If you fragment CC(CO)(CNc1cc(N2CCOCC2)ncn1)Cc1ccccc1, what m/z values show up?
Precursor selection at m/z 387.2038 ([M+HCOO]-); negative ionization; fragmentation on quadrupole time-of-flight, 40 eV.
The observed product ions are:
#1 110.035 [9]
#2 135.068 [2] = C6H7N4-
#3 147.082 [21] = C10H11O-
#4 149.083 [4] = C7H9N4-
#5 179.094 [100] = C8H11N4O-
#6 272.141 [5]
#7 341.198 [39] = C19H25N4O2-
CCS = 199.8
